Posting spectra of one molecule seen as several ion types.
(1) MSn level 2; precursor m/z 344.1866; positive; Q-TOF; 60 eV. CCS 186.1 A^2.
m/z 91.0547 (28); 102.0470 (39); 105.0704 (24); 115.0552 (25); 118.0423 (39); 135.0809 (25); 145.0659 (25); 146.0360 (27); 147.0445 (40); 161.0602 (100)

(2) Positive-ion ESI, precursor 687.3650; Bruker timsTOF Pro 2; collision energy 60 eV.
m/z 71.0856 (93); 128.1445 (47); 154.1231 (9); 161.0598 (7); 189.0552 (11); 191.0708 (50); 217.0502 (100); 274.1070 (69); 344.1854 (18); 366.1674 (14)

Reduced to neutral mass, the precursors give 343.1793 from 344.1866 as [M+H]+; 343.1789 from 687.3650 as [2M+H]+.
Formula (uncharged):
C20H25NO4
Give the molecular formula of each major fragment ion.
from the [2M+H]+ precursor, 344.1854 C20H26NO4+; 217.0502 C12H9O4+; 191.0708 C11H11O3+; 128.1445 C8H18N+; 71.0856 C5H11+
Tentative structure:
COc1ccc2c(CC(=O)N(C3CC3)C(C)C(C)C)cc(=O)oc2c1
